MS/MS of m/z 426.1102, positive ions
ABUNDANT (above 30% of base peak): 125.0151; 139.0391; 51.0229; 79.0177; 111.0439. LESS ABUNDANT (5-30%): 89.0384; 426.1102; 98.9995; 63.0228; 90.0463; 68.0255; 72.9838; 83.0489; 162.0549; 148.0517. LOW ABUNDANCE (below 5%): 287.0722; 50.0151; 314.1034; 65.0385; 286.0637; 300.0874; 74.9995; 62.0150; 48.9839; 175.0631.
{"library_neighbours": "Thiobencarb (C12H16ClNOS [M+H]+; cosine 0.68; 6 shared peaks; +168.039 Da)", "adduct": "[M+H]+", "formula": "C23H20ClNO5", "smiles": "COC(=O)c1ccc(COc2cccc3c2CCN(Cc2ccc(Cl)cc2)C3=O)o1", "instrument": "Orbitrap ID-X, MSn scans merged into one pseudo-MS2", "collision_energy": "stepped or merged NCE 20/30/40/60"}
